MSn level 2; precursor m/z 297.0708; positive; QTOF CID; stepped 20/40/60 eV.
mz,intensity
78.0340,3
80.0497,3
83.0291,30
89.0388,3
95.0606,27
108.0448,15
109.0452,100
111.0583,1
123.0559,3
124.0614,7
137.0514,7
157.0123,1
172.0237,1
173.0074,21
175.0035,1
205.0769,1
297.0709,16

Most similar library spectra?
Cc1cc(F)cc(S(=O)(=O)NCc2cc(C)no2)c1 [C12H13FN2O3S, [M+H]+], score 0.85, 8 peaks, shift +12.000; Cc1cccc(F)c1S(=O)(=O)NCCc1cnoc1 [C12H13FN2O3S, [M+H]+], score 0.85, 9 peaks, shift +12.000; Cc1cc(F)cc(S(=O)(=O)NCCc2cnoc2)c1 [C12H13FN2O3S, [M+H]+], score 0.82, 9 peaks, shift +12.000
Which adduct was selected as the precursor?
[M+H]+
Candidate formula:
C13H13FN2O3S
Annotated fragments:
173.0074 C7H6FO2S+, 109.0452 C7H6F+, 108.0448 C6H6NO+, 95.0606 C5H7N2+, 89.0388 C7H5+, 80.0497 C5H6N+, 78.0340 C5H4N+
Ring/double-bond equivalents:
8
Functional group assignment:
sulfonamide; benzene ring; aryl fluoride
Give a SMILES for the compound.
Cc1ccc(S(=O)(=O)Nc2nocc2C2CC2)cc1F
